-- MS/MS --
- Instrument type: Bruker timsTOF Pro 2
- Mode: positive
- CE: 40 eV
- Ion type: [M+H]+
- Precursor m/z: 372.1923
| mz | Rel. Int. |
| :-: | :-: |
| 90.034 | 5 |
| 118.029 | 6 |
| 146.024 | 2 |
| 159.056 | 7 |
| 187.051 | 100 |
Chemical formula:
C20H25N3O4
Key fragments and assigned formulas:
187.051 C10H7N2O2+, 159.056 C9H7N2O+, 118.029 C7H4NO+, 90.034 C6H4N+
Functional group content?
ester, amide, benzene ring, piperidine
Molecular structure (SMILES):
CCOC(=O)CCC1CCCN(C(=O)c2ccc(-c3nnc(C)o3)cc2)C1
